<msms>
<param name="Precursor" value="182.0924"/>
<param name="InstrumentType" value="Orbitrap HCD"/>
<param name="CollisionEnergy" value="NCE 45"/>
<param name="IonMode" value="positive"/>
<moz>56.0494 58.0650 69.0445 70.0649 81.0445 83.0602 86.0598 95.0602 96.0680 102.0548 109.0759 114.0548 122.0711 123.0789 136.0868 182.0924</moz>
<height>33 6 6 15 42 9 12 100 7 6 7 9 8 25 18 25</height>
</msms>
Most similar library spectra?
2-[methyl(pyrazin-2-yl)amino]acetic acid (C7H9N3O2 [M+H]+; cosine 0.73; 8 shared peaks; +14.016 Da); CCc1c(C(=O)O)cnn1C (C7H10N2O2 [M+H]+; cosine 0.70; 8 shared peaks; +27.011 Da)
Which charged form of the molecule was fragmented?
[M+H]+
What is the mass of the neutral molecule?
181.0851
Candidate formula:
C8H11N3O2
Peak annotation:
136.0868 C7H10N3+, 123.0789 C6H9N3+, 114.0548 C5H8NO2+, 95.0602 C5H7N2+, 86.0598 C4H8NO+, 81.0445 C4H5N2+, 70.0649 C4H8N+, 56.0494 C3H6N+
Translate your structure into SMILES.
C1c2nccn2CCN1CC(=O)O
